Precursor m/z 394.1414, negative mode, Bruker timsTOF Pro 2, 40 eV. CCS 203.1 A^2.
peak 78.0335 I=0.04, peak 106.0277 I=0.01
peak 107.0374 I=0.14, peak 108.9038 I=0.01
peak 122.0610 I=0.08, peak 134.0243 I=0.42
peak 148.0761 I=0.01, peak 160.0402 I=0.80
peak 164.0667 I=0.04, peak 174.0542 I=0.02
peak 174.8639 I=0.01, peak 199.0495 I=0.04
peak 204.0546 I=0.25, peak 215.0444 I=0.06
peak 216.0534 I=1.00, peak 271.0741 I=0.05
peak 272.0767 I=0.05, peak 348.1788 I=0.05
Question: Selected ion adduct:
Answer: [M-H]-
Question: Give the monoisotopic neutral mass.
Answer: 395.1481
Question: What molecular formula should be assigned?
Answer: C21H21N3O5
Question: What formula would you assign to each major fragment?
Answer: 216.0534 C11H8N2O3-, 160.0402 C9H6NO2-, 134.0243 C7H4NO2-, 122.0610 C7H8NO-, 107.0374 C6H5NO-
Question: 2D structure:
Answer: CCN(CC(=O)Nc1ccc(OC)cc1)C(=O)c1ccc2c(c1)C(=O)N(C)C2=O
